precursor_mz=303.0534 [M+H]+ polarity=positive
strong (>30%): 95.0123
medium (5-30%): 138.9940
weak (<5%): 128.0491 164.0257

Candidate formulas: C15H11ClN2O3 (+1.0 ppm), C11H12F2N4S2 (-3.4 ppm), C9H15FO8S (-3.5 ppm); 32 CHNOPSFCl formulas within 5 ppm
Chemical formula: C15H11ClN2O3
Report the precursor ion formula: C15H12ClN2O3+
Functional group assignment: amide; benzene ring; furan; aryl chloride
Output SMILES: c1coc(C(=O)NCc2cc(-c3ccc(Cl)cc3)on2)c1
Instrument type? Orbitrap ID-X
Which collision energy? NCE 60
